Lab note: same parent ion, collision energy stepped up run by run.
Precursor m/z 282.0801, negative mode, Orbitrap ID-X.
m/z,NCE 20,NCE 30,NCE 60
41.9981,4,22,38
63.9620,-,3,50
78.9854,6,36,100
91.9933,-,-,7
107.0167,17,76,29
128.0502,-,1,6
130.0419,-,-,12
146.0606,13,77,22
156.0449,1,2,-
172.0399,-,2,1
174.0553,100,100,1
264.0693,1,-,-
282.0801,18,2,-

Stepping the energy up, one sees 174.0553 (C10H8NO2-) lose its lead to 78.9854 (CH3O2S-).
{"adduct": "[M-H]-", "fragments": "174.0553 C10H8NO2-; 146.0606 C9H8NO-; 130.0419 C9H6O-; 107.0167 C3H7O2S-; 78.9854 CH3O2S-; 63.9620 O2S-; 41.9981 CNO-", "formula": "C13H17NO4S", "smiles": "CC(C(=O)NC1c2ccccc2CC1O)S(C)(=O)=O"}
